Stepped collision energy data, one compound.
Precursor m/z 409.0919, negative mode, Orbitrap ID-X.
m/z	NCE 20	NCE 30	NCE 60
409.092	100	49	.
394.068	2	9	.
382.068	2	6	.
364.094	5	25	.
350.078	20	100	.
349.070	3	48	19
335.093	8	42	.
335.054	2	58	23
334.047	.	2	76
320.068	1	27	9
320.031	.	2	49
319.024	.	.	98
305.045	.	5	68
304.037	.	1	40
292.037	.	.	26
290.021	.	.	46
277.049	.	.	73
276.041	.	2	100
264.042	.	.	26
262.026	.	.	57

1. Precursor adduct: [M-H]-
2. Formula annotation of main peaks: 364.094 C21H16O6-; 350.078 C20H14O6-; 349.070 C20H13O6-; 335.093 C20H15O5-; 335.054 C19H11O6-; 334.047 C19H10O6-; 320.068 C19H12O5-
3. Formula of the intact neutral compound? C22H18O8
4. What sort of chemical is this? Lignans, neolignans and related compounds > Arylnaphthalene lignans
5. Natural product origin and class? Shikimates and Phenylpropanoids; Lignans
6. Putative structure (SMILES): COc1cc(-c2c3c(c(O)c4cc5c(cc24)OCO5)COC3=O)cc(OC)c1OC
7. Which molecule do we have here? Dehydropodophyllotoxin
